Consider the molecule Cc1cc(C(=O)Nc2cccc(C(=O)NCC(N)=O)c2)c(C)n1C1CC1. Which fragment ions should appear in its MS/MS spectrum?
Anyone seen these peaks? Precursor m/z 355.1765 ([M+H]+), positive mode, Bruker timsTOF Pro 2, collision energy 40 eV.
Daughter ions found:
**dominant [above 30% of base peak]** 162.0921, 281.1294
**intermediate [5-30%]** 136.1126, 146.0241, 238.1106, 253.1339
**minor [below 5%]** 160.0762
CCS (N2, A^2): 196.7
